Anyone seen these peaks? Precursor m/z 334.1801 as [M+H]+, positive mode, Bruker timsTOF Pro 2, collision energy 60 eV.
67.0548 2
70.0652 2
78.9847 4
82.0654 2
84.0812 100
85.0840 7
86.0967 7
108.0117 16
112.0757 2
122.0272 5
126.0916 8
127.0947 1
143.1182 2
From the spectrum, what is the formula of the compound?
C14H27N3O4S
What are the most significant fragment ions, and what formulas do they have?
126.0916 C7H12NO+; 122.0272 C3H8NO2S+; 108.0117 C2H6NO2S+; 86.0967 C5H12N+; 84.0812 C5H10N+; 78.9847 CH3O2S+
Motif-indicating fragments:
86.0967 = leucine/isoleucine immonium; 84.0812 = tetrahydropyridinium (piperidine type)
Unsaturation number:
3
Functional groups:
amide, sulfonamide, piperidine
Translate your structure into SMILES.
CC(=O)NC1CCCN(C(=O)C(CC(C)C)NS(C)(=O)=O)C1
